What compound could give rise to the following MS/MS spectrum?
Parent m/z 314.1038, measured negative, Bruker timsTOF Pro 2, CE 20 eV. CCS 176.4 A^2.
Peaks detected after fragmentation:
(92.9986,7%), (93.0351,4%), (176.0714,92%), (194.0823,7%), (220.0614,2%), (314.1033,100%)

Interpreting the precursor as [M-H]- gives M = 314.1038 + 1.0073, i.e. 315.1111 Da.
Candidates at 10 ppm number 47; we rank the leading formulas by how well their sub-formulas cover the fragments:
C10H17N7O3S -0.9 ppm, 100%
C17H17NO5 +1.3 ppm, 100%
C14H18FNO6 -2.3 ppm, 100%
C10H15ClFN9 -3.9 ppm, 100%
Equal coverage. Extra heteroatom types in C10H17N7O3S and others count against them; C17H17NO5 stands (+1.3 ppm, RDBE 10).
Consistent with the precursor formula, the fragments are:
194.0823 C10H12NO3-, loss of C7H4O2
176.0714 C10H10NO2-, loss of C7H6O3
93.0351 C6H5O-, loss of C11H11NO4
92.9986 C5HO2-, loss of C12H15NO3
Cleaved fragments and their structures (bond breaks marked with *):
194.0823 *Oc1ccc(C(=O)N2CCCCC2*)o1
176.0714 *c1ccc(C(=O)N2CCCCC2*)o1
93.0351 *Oc1ccccc1
92.9986 *C(=O)c1ccc(*)o1
It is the C17H17NO5 compound drawn as O=C(O)C1CCCCN1C(=O)c1ccc(Oc2ccccc2)o1.
